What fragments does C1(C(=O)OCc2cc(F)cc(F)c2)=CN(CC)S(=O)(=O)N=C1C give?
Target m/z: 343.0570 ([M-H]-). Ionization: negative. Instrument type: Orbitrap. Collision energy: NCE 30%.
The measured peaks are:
strong (>30%): 77.9650 [NO2S-] 236.0530 [C12H8F2NO2-]
medium (5-30%): 152.0589 [C7H8N2O2-] 343.0584 [C14H13F2N2O4S-] 137.0717 [C7H9N2O-] 113.0205 [C6H3F2-] 192.0631 [C11H8F2N-] 63.9619 [O2S-] 279.0956 [C14H13F2N2O2-] 251.0642 [C12H9F2N2O2-] 79.9807 [H2NO2S-] 123.0197 207.0739 [C11H9F2N2-] 61.9700 [NOS-]
weak (<5%): 135.0562 [C7H7N2O-] 108.0325 222.0045 79.9567 182.0421 [C9H6F2NO-] 235.1055 [C13H13F2N2-]
